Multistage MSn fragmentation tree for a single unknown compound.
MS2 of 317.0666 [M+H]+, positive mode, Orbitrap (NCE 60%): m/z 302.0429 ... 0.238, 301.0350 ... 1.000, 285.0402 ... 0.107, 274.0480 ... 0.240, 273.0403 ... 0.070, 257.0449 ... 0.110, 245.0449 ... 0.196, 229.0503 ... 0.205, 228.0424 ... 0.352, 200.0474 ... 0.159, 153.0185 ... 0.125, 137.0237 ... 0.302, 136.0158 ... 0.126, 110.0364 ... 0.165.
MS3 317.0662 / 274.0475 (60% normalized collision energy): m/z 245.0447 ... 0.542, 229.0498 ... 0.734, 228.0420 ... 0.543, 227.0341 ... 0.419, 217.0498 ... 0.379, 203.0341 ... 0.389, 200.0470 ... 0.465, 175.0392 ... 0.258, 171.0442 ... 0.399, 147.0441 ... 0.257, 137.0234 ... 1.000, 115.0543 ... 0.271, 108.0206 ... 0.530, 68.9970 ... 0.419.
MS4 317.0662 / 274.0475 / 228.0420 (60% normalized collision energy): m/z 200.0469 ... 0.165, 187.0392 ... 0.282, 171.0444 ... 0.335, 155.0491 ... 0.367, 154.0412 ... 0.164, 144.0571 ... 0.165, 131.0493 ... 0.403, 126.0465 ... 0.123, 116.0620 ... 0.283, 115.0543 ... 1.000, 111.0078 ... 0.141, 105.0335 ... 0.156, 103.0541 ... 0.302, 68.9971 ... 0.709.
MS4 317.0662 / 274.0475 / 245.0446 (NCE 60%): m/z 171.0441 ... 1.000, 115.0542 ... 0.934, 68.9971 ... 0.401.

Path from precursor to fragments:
C16H13O7+, minus C2H3O gives C14H10O6+, minus CH2O2 gives C13H8O4+
C16H13O7+, minus C2H3O gives C14H10O6+, minus CHO gives C13H9O5+
Question: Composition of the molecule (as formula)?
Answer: C16H12O7
Question: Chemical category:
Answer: O-methylated flavonoids
Question: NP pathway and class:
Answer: Shikimates and Phenylpropanoids > Flavonoids > Flavonols
Question: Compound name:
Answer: 3-O-Methylquercetin
Question: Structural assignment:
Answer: COc1c(-c2ccc(O)c(O)c2)oc2cc(O)cc(O)c2c1=O
